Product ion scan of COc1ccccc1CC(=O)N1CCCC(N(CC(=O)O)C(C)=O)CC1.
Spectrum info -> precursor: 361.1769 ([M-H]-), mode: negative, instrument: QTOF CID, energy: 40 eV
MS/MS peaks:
| m/z | rel. int. |
|---|---|
| 171.1141 | 100 |
| 106.0421 | 35 |
| 133.0298 | 14 |
| 319.1642 | 6 |
| 72.0452 | 5 |
| 302.1616 | 3 |
| 169.1317 | 3 |
| 121.0663 | 2 |
| 132.0220 | 2 |
